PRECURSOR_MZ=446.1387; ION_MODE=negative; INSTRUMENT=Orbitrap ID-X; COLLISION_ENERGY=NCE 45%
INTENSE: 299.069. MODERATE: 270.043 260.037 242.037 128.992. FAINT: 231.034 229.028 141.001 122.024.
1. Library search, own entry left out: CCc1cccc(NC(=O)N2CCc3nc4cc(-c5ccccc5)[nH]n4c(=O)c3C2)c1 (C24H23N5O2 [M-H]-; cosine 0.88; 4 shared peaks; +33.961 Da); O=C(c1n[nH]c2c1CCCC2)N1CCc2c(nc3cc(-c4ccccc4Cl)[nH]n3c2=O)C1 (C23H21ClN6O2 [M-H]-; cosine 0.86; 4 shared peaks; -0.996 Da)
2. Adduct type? [M-H]-
3. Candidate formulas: C24H22ClN5O2 (-0.5 ppm), C15H31Cl2N5O4S (-3.1 ppm), C18H26FN3O7S (-3.5 ppm), C18H27Cl2N5O4 (+4.4 ppm), C15H26F4N5O2PS (-4.7 ppm); 111 CHNOPSFCl formulas within 5 ppm
4. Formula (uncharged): C24H22ClN5O2
5. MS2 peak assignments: 299.069 C15H12ClN4O-
